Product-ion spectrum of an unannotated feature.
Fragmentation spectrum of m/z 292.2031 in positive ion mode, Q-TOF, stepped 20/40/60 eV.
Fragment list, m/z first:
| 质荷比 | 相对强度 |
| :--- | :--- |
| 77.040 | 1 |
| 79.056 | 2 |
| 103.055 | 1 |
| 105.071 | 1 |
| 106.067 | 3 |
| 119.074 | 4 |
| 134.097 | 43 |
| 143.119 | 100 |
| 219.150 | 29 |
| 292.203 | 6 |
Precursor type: [M+H]+
Which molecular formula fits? C16H25N3O2
Functional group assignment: amide; tertiary amine; benzene ring
Write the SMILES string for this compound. CCNC(=O)CN(CC)CC(=O)Nc1cccc(CC)c1
